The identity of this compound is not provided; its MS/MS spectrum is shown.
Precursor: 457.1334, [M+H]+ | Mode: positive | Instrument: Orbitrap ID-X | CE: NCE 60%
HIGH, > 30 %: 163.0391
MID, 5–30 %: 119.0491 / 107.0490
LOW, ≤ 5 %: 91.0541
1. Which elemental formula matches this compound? C20H24O12
2. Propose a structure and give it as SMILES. O=c1ccc2ccc(OC3OC(COC4OCC(O)(CO)C4O)C(O)C(O)C3O)cc2o1
3. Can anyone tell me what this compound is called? apiosylskimmin
